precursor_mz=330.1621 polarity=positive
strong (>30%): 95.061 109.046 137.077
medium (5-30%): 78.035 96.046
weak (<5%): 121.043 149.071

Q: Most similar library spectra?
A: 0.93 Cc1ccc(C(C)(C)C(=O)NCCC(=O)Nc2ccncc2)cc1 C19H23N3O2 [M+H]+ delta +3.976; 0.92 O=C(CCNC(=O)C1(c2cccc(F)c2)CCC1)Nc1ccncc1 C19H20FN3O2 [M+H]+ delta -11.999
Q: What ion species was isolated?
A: [M+H]+
Q: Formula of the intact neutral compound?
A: C18H20FN3O2
Q: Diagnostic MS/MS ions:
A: 109.046 = fluorobenzyl
Q: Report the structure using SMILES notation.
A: CC(C)(C(=O)NCCC(=O)Nc1ccncc1)c1ccc(F)cc1
Q: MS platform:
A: Bruker timsTOF Pro 2
Q: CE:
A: 60 eV
Q: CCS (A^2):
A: 179.8
